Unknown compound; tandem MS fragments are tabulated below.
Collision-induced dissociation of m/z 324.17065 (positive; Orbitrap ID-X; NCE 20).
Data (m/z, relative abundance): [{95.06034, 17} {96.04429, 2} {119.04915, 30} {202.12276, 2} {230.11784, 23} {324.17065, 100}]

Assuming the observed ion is [M+H]+, M is 324.17065 - 1.0073 = 323.1634 Da.
Within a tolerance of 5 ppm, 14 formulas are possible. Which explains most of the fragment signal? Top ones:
C19H21N3O2 0.0 ppm, 100%
C14H22ClN7 +2.6 ppm, 97%
C16H22FN3O3 -3.5 ppm, 100%
C12H18FN9O +4.8 ppm, 69%
Candidate C19H21N3O2 preferred (0.0 ppm, RDBE 11); candidates such as C16H22FN3O3 achieve the same coverage only with more heteroatom kinds.
MS2 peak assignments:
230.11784 C14H16NO2+, loss of C5H6N2
119.04915 C8H7O+, loss of C11H15N3O
95.06034 C5H7N2+, loss of C14H15NO2
Here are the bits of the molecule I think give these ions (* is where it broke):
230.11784 *C(=O)C1CCCN(C(=O)c2ccc(C)cc2)C1
119.04915 *C(=O)c1ccc(C)cc1
95.06034 *Nc1ccncc1
Taken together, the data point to Cc1ccc(C(=O)N2CCCC(C(=O)Nc3ccncc3)C2)cc1 (C19H21N3O2).
